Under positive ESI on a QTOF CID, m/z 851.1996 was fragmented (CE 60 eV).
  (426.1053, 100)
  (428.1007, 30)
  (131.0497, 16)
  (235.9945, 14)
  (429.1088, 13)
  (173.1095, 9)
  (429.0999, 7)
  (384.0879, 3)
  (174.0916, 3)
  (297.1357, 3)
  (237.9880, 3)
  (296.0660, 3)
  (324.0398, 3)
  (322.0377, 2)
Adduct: [2M+H]+
Neutral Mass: 425.0965
Formula: C22H20ClN3O2S
Rdbe: 14
Smiles: c1(C)nc(-c2cccc(Cl)c2)sc1C(=O)N1CCNC(=O)CC1c1ccccc1
